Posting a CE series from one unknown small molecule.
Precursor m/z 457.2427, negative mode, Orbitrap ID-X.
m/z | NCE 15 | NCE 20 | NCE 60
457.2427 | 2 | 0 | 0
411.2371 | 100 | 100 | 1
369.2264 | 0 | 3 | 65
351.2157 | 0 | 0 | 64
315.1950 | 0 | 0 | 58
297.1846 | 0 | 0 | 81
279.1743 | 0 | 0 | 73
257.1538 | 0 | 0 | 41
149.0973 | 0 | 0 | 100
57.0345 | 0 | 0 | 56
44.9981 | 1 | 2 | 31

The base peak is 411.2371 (C22H35O7-) when the collision energy is low and 149.0973 (C10H13O-) when it is high.
adduct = [M+HCOO]-
fragments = 411.2371 C22H35O7-, 369.2264 C20H33O6-, 351.2157 C20H31O5-, 315.1950 C20H27O3-, 297.1846 C20H25O2-, 257.1538 C17H21O2-, 149.0973 C10H13O-, 57.0345 C3H5O-
formula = C22H36O7
smiles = CC(=O)OC1C2CCC3C(C)(O)C4CC(O)C(C)(C)C4(O)C(O)CC13CC2(C)O
name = Grayanotoxin i
reported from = Eubotryoides grayana, Rhododendron luteum, Rhododendron decorum, Pieris japonica and others
